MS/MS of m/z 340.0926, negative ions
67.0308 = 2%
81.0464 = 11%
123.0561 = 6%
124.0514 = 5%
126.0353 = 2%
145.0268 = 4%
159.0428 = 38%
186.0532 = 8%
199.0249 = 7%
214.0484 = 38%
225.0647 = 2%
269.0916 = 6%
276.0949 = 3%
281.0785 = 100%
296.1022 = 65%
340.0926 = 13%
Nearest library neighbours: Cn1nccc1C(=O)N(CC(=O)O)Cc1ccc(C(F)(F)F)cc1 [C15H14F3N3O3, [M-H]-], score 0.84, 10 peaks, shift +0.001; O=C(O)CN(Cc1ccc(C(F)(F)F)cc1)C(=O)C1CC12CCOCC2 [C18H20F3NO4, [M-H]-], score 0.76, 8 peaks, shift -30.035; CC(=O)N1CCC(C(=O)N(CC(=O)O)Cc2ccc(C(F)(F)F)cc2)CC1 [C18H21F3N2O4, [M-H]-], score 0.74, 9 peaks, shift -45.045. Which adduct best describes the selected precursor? [M-H]-. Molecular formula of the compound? C15H14F3N3O3. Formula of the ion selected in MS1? C15H13F3N3O3-. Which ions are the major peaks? 296.1022 C14H13F3N3O-; 214.0484 C10H7F3NO-; 199.0249 C9H4F3NO-; 186.0532 C9H7F3N-; 159.0428 C8H6F3-; 145.0268 C7H4F3-; 124.0514 C5H6N3O-; 123.0561 C6H7N2O-. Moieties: carboxylic acid, amide, benzene ring, pyrazole, trifluoromethyl. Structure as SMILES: CN(Cc1cccc(C(F)(F)F)c1)C(=O)c1c(C(=O)O)cnn1C. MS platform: Bruker timsTOF Pro 2. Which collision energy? stepped 20/40/60 eV. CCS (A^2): 177.6.
